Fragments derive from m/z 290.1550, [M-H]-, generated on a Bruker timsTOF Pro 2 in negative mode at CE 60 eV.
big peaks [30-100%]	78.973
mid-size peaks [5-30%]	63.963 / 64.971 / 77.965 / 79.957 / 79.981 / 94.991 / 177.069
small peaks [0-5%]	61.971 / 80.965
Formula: C12H25N3O3S
Smiles: CC(C)C(=O)NCCNS(=O)(=O)N1CCCCCC1
